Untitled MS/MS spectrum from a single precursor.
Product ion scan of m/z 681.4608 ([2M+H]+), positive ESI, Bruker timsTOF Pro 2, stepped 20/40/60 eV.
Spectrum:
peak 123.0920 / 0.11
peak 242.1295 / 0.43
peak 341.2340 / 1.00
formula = C20H28N4O
groups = amide, aniline nitrogen, benzene ring, piperidine, pyrazole
smiles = CCCn1cc(CNc2ccc(C(=O)N3CCCCC3C)cc2)cn1
